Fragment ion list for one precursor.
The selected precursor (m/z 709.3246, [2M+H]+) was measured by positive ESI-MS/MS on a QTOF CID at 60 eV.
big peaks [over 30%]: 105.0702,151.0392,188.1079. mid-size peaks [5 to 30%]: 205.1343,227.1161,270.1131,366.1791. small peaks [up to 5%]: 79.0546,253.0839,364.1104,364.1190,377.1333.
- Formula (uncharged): C20H22N2O4
- Deduced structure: COc1cccc(C(=O)NCc2cccc(CN3CCCC3=O)c2)c1O
- Chemical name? 2-hydroxy-3-methoxy-N-({3-[(2-oxopyrrolidin-1-yl)methyl]phenyl}methyl)benzamide
